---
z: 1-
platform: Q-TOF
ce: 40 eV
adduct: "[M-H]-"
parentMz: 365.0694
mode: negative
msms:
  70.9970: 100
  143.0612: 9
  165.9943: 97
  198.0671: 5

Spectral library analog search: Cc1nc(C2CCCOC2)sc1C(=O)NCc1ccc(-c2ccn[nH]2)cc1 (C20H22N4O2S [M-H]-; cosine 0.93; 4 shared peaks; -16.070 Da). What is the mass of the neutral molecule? 366.0762. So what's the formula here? C16H13F3N4OS. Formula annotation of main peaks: 198.0671 C11H8N3O-, 165.9943 C5H3F3NS-, 143.0612 C9H7N2-. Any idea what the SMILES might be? Cc1nc(C(F)(F)F)sc1C(=O)NCc1ccc(-c2ccn[nH]2)cc1.
